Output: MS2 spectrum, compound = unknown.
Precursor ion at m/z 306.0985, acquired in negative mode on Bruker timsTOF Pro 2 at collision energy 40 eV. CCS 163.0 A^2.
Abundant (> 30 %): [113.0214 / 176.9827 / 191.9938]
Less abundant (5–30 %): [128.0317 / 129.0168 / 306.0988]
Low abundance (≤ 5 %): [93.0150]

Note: [M-H]- assumed; M = 306.0985 + 1.0073 = 307.1058 Da.
38 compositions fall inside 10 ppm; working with C13H19F2NO3S (+1.3 ppm; RDBE 4).
Fragment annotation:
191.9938 C6H4F2NO2S-, loss of C7H14O
176.9827 C6H3F2O2S-, loss of C7H15NO
113.0214 C6H3F2-, loss of C7H15NO3S
Spectrum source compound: CC(C)(C)C(CCO)NS(=O)(=O)c1ccc(F)c(F)c1, C13H19F2NO3S.
